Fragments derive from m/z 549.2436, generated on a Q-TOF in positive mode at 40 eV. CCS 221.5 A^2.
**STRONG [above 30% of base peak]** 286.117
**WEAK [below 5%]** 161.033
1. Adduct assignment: [2M+Na]+
2. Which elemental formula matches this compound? C13H17N3O3
3. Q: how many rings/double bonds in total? 7
4. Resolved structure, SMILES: Cc1ccc(C(=O)N2CCCC(C)(C(=O)O)C2)nn1
